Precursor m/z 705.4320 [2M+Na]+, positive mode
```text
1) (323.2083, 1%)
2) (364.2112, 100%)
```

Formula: C19H27N5O
Fragments: 364.2112 C19H27N5NaO+
Instrument: Bruker timsTOF Pro 2
Collision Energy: 20/40/60 eV combined
Ccs: 272.0
